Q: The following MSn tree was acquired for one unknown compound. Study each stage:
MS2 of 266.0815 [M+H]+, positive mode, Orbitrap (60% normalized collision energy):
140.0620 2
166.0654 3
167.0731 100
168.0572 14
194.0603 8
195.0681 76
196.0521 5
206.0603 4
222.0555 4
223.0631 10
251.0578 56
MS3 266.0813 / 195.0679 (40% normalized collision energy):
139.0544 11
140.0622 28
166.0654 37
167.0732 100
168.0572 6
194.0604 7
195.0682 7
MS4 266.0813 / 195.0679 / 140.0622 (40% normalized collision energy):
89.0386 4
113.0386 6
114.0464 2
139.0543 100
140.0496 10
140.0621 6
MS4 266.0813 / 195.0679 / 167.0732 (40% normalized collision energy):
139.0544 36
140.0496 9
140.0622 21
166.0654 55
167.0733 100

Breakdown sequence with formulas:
C16H12NO3+, minus C3H3O2 gives C13H9NO+, minus C2HNO gives C11H8+
C16H12NO3+, minus C3H3O2 gives C13H9NO+, minus CO gives C12H9N+
{"formula": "C16H11NO3", "smiles": "c1(O)c(OC)cc2c3c(cc4ccccc4c13)NC2=O", "name": "Piperolactam A"}
